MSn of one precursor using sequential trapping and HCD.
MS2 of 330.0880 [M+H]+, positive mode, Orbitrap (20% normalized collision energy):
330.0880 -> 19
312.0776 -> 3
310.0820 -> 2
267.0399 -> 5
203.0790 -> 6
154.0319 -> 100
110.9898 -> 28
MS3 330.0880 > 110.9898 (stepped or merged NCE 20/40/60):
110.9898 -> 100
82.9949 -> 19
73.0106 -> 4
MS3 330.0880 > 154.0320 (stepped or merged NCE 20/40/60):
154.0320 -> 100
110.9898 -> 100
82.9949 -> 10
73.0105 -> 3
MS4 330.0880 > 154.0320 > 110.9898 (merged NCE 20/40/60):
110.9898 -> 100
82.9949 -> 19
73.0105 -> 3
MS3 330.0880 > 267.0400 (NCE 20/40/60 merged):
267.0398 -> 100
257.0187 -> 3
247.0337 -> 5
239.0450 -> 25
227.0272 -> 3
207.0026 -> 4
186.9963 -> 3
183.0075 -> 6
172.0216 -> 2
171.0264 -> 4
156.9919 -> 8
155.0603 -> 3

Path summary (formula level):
C14H15F3N3OS+ -(C9H12F3N3)-> C5H3OS+
C14H15F3N3OS+ -(C7H7F3N2)-> C7H8NOS+ -(C2H5N)-> C5H3OS+
C14H15F3N3OS+ -(C2H6FN)-> C12H9F2N2OS+
Formula: C14H14F3N3OS
Smiles: O=C(NCCn1nc(C(F)(F)F)cc1C1CC1)c1ccsc1
